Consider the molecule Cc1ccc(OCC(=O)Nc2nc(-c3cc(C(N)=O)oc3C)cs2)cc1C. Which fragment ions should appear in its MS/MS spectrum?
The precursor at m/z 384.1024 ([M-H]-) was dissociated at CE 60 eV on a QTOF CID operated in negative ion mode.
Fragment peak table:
MAJOR (over 30%) | 121.0663
MODERATE (5 to 30%) | 119.0500 136.0227 145.0766 150.0261 177.0130
MINOR (up to 5%) | 149.0195 151.0336 152.0179
Ion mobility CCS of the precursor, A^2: 204.0
